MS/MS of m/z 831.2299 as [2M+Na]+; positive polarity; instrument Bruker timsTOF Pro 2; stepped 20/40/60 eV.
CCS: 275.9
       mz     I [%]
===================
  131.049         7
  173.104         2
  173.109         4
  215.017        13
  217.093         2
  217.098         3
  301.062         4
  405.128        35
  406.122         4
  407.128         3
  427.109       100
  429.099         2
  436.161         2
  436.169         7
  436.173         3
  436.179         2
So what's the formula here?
C23H20N2O3S
In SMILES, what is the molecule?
O=C1CC(c2ccccc2)N(C(=O)c2cc3c(s2)-c2ccccc2OC3)CCN1
Structure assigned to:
7-phenyl-1-{4H-thieno[3,2-c]chromene-2-carbonyl}-1,4-diazepan-5-one
